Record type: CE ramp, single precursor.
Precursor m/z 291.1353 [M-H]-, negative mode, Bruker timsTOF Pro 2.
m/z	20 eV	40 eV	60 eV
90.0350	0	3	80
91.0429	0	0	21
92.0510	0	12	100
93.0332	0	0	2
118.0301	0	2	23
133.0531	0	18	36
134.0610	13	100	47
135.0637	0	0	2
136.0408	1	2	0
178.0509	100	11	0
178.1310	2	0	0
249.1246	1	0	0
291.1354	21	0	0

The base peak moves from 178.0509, C9H8NO3-, at the lowest energy to 92.0510, C6H6N-, at the highest.
1. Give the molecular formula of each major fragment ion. 178.0509 C9H8NO3-, 134.0610 C8H8NO-, 133.0531 C8H7NO-, 118.0301 C7H4NO-, 92.0510 C6H6N-, 91.0429 C6H5N-, 90.0350 C6H4N-
2. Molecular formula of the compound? C15H20N2O4
3. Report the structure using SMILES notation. CC(=O)Nc1cccc(C(=O)OCC(=O)NC(C)(C)C)c1
4. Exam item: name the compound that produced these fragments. (tert-butylcarbamoyl)methyl 3-acetamidobenzoate
